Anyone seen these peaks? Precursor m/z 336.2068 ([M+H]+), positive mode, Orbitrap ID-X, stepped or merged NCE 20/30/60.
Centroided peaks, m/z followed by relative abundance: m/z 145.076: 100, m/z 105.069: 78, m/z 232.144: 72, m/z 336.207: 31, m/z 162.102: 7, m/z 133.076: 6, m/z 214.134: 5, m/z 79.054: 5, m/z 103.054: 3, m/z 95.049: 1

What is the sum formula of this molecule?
C21H25N3O
Translate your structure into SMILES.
C(Cc1nc2ccccc2n1C(C)c1ccccc1)NC(=O)C(C)C
